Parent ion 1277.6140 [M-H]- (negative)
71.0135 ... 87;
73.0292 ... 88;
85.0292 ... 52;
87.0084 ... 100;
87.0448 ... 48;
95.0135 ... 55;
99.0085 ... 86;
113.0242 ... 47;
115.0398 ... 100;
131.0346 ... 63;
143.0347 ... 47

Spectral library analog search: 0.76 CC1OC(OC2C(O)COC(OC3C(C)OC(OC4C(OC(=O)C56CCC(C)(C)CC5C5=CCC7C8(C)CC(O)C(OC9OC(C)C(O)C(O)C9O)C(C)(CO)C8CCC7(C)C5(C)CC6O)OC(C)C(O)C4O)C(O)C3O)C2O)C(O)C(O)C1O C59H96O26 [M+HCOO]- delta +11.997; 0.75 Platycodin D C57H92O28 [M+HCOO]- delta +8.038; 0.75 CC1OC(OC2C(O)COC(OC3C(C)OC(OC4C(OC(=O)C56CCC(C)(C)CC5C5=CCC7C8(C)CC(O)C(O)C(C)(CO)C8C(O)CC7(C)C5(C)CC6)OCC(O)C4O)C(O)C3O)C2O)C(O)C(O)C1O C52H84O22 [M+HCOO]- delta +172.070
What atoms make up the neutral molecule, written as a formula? C61H98O28
Q: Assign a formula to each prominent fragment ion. 115.0398 C5H7O3-, 99.0085 C4H3O3-, 87.0084 C3H3O3-, 73.0292 C3H5O2-, 71.0135 C3H3O2-
Anyone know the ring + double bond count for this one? 13
Chemotaxonomic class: Prenol lipids / Terpene glycosides
Identify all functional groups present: carboxylic acid; ester; alcohol; glycoside
Can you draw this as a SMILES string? CC(=O)OC1CC2(C)C3(C)CCC4C(C)(C)C(OC5OC(C(=O)O)C(O)C(OC6OC(CO)C(O)C(O)C6OC6OC(C)C(O)C(O)C6OC6OCC(O)(CO)C6O)C5OC5OC(CO)C(O)C(O)C5O)CCC4(C)C3CCC23OCC12CCC(C)(C)CC23
Instrument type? Orbitrap ID-X
Energy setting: NCE 60%
